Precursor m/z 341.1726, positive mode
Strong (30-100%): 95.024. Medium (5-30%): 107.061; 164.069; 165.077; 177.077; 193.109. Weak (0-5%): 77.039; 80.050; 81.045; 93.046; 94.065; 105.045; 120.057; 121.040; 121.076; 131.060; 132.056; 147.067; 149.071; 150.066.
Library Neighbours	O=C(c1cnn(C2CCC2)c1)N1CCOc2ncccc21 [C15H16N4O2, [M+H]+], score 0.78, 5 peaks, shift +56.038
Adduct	[M+H]+
Neutral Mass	340.1648
Formula	C17H20N6O2
Groups	amide, pyridine, pyrazole
Smiles	c1(C)cc2[nH]nc(NC(=O)c3ccnn3C3CCC3)c2c(=O)n1CC
Instrument	Bruker timsTOF Pro 2
Collision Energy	60 eV
Ccs	183.7
